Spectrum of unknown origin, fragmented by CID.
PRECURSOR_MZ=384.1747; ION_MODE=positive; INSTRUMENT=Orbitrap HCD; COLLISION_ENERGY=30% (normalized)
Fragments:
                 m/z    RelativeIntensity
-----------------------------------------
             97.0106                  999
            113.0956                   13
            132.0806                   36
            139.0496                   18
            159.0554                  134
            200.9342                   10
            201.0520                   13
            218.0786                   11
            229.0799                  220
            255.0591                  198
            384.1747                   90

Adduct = [M+H]+
Neutral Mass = 383.1667
Precursor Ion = C21H26N3O2S+
Formula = C21H25N3O2S
Rdbe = 11
Smiles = c12cc(C(=O)NC(C)C3CCCCO3)ccc1n(Cc1ccsc1)c(C)n2
